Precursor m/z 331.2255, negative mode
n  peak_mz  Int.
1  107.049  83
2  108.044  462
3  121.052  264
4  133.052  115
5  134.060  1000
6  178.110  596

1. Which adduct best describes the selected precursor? [M-H]-
2. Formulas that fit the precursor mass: C17H28N6O (+1.0 ppm), C14H29FN6O2 (-2.5 ppm), C19H34F2S (-6.5 ppm); 14 CHNOPSFCl formulas within 10 ppm
3. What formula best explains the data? C17H28N6O
4. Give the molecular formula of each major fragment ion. 178.110 C8H12N5-, 134.060 C8H8NO-, 133.052 C6H5N4-, 121.052 C5H5N4-, 108.044 C6H6NO-
5. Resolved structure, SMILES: CC1(C)C(CNC(=O)Nc2cnc(N3CCNCC3)nc2)C1(C)C
6. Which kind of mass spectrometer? Bruker timsTOF Pro 2
7. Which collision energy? 60 eV
8. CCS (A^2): 194.7
